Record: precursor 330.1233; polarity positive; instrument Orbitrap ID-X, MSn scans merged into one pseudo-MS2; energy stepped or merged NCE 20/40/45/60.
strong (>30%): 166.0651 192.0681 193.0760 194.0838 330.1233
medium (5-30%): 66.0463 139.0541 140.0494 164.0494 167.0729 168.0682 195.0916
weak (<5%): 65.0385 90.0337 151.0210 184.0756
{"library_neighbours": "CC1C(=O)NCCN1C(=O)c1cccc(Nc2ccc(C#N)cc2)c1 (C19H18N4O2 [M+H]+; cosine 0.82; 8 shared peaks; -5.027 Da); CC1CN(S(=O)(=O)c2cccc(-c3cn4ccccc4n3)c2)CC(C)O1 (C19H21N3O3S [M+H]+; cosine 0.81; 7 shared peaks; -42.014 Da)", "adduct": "[M+H]+", "candidate_formulas": "C20H15N3O2 (-1.2 ppm), C10H21FN3O6P (+2.5 ppm), C13H15N9S (-3.3 ppm), C13H12FN9O (+3.5 ppm), C9H17F6N3O3 (-4.2 ppm); 30 CHNOPSFCl formulas within 5 ppm", "formula": "C20H15N3O2", "smiles": "O=C(NNc1c2ccccc2nc2ccccc12)c1ccc(O)cc1", "name": "N'-(acridin-9-yl)-4-hydroxybenzohydrazide"}
